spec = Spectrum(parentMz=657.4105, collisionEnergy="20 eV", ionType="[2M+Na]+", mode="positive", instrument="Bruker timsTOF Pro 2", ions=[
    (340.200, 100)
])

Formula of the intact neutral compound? C18H27N3O2.
